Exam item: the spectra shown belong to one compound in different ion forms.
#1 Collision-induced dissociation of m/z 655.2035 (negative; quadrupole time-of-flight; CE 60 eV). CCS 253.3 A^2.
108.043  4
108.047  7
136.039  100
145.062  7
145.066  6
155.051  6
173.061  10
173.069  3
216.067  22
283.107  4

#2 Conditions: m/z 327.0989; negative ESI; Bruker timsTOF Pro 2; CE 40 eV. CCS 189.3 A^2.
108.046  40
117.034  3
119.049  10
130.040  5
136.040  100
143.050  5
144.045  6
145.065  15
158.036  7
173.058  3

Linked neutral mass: 328.1054 from 655.2035 as [2M-H]-, 328.1062 from 327.0989 as [M-H]-
1. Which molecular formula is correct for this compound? C17H16N2O5
2. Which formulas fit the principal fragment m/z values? from the [2M-H]- precursor, 145.066 C10H9O-, 136.039 C7H6NO2-, 108.047 C6H6NO-
3. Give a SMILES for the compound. O=C(NC(C(=O)O)c1ccc2c(c1)CCO2)c1cc(C2CC2)no1
4. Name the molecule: 2-[(3-cyclopropyl-1,2-oxazol-5-yl)formamido]-2-(2,3-dihydro-1-benzofuran-5-yl)acetic acid
